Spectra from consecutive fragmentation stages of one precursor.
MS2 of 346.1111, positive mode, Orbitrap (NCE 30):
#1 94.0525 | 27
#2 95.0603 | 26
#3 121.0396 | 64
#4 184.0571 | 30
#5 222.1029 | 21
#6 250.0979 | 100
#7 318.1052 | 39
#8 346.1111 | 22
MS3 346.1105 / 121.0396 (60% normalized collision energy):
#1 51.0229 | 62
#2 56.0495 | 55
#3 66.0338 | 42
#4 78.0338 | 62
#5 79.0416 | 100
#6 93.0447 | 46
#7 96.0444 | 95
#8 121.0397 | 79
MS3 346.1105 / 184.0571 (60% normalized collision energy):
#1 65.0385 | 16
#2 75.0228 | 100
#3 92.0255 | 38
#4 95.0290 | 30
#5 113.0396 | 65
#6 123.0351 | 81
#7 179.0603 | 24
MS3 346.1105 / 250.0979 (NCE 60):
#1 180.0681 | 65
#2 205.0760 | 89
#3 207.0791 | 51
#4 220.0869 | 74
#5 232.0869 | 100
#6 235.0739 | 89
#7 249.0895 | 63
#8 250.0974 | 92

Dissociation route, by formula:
C16H14F2N5O2+, minus C10H9F2N3O gives C6H5N2O+
Adduct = [M+H]+
Formula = C16H13F2N5O2
Smiles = Cc1c(C(=O)Nc2cccnc2)nnn1-c1ccc(OC(F)F)cc1
